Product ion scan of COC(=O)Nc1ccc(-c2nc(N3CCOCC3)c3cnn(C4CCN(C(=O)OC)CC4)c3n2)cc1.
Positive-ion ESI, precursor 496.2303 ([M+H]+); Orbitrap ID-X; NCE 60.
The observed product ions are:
strong (>30%): 70.0648 [C4H8N+] 323.1255 [C16H15N6O2+]
medium (5-30%): 82.0647 [C5H8N+] 110.0597 [C6H8NO+] 142.0859 [C7H12NO2+] 279.0993 [C14H11N6O+] 355.1513 [C17H19N6O3+] 432.1787 [C22H22N7O3+]
weak (<5%): 55.0540 [C4H7+] 67.0539 [C5H7+] 83.0726 [C5H9N+] 88.0390 [C3H6NO2+] 96.0804 [C6H10N+] 98.0961 [C6H12N+] 211.0612 [C11H7N4O+] 236.0569 [C12H6N5O+] 243.0876 [C12H11N4O2+] 335.1257 [C17H15N6O2+]
